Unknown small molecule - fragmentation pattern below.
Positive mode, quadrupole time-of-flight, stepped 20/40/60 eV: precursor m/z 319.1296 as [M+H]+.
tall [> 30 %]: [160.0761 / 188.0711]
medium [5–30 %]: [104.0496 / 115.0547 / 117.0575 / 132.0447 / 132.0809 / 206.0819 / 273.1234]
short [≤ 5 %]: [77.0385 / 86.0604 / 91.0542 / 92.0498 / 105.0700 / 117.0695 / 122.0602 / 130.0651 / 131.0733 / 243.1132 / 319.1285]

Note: [M+H]+ assumed; M = 319.1296 - 1.0073 = 318.1223 Da.
Formula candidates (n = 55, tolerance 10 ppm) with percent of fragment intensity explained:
C9H18N8O3S +0.2 ppm, 100%
C16H18N2O5 +2.4 ppm, 100%
C14H15FN6O2 -5.4 ppm, 100%
Tie-break: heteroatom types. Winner C16H18N2O5 (+2.4 ppm, RDBE 9); runner-up C9H18N8O3S needs more element kinds.
Formulas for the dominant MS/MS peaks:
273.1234 C15H17N2O3+, loss of formic acid (or H2O + CO) (CH2O2)
206.0819 C11H12NO3+, loss of C5H7NO2
188.0711 C11H10NO2+, loss of C5H9NO3
160.0761 C10H10NO+, loss of C6H9NO4
132.0809 C9H10N+, loss of C7H9NO5
132.0447 C8H6NO+, loss of C8H13NO4
117.0575 C8H7N+, loss of C8H12NO5
115.0547 C9H7+, loss of C7H12N2O5
104.0496 C7H6N+, loss of C9H13NO5
Annotation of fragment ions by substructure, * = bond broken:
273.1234 *C1OCCC1NC(=O)c1cccc(N2CCCC2=O)c1
188.0711 *C(=O)c1cccc(N2CCCC2=O)c1
160.0761 *c1cccc(N2CCCC2=O)c1
Output: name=rac-(2R,3S)-3-[3-(2-oxopyrrolidin-1-yl)benzamido]oxolane-2-carboxylic acid; formula=C16H18N2O5; smiles=O=C(NC1CCOC1C(=O)O)c1cccc(N2CCCC2=O)c1
Stereoisomers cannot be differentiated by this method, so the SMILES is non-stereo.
